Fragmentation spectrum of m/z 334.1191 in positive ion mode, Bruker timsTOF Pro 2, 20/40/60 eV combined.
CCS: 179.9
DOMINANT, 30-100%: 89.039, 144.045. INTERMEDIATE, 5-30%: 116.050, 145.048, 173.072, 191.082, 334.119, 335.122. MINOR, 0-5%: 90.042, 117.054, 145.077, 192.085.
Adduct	[M+H]+
Formula	C19H15N3O3
Groups	ester; benzene ring; pyridine; indole; pyrimidine
Smiles	Cc1cccn2c(=O)cc(COC(=O)c3cc4ccccc4[nH]3)nc12
Name	{9-methyl-4-oxo-4H-pyrido[1,2-a]pyrimidin-2-yl}methyl 1H-indole-2-carboxylate
